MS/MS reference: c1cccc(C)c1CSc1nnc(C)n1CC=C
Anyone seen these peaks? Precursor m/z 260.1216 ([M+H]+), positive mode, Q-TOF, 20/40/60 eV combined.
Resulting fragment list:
77.0386 (179, C6H5+), 79.0543 (119, C6H7+), 103.0548 (91, C8H7+), 105.0704 (999, C8H9+), 260.1218 (24, C14H18N3S+)
Ion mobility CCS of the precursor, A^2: 155.2
